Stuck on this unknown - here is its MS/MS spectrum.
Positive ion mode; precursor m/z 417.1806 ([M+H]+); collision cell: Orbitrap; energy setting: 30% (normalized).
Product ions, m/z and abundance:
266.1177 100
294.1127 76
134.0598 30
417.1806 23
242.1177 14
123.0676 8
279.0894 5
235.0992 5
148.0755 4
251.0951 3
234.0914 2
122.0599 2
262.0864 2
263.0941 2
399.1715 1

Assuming [M+H]+, subtracting the adduct gives 417.1806 - 1.0073 = 416.1733 Da for the neutral.
Candidate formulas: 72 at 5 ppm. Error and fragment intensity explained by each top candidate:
C15H22F2N8O4 +0.3 ppm, 100%
C25H24N2O4 -0.7 ppm, 100%
C20H25ClN6O2 +1.4 ppm, 99%
C19H25N6O3P +1.8 ppm, 100%
C18H24N8O2S -2.3 ppm, 100%
Result: C25H24N2O4 (-0.7 ppm, RDBE 15). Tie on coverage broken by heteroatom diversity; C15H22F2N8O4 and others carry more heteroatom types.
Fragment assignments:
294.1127 C18H16NO3+, loss of C7H9NO
279.0894 C17H13NO3+, loss of C8H12NO
266.1177 C17H16NO2+, loss of C8H9NO2
242.1177 C15H16NO2+, loss of C10H9NO2
235.0992 C16H13NO+, loss of C9H12NO3
148.0755 C9H10NO+, loss of C16H15NO3
134.0598 C8H8NO+, loss of C17H17NO3
123.0676 C7H9NO+, loss of C18H16NO3
Product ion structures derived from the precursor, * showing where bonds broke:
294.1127 *C1=CC(c2cccc(OC)c2)N(c2ccc(OC)cc2)C1=O
266.1177 *C(=CC(*)c1cccc(OC)c1)Nc1ccc(OC)cc1
242.1177 *C(c1cccc(OC)c1)N(*)c1ccc(OC)cc1
148.0755 *C=C(*)Nc1ccc(OC)cc1
The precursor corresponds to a C25H24N2O4 species with structure COc1ccc(NC2=CC(c3cccc(OC)c3)N(c3ccc(OC)cc3)C2=O)cc1.
